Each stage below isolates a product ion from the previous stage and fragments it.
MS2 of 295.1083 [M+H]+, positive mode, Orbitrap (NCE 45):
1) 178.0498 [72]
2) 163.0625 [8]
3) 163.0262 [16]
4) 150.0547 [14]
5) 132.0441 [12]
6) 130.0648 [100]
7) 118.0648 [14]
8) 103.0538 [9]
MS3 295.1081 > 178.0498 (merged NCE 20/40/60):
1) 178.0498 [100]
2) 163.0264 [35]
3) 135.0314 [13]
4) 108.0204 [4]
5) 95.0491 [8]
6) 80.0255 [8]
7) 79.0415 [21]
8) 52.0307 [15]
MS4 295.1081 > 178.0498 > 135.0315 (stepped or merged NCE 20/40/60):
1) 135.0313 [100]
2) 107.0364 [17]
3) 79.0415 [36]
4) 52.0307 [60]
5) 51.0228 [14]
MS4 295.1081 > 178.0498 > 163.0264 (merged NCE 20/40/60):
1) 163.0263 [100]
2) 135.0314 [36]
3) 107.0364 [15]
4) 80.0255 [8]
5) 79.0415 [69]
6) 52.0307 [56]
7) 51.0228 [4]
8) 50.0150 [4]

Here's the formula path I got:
C17H15N2O3+ -(C8H7N)-> C9H8NO3+ -(C2H3O)-> C7H5NO2+
C17H15N2O3+ -(C8H7N)-> C9H8NO3+ -(CH3)-> C8H5NO3+
Molecular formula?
C17H14N2O3
Any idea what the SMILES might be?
COc1cc2c(cc1O)N=CC1Cc3ccccc3N1C2=O
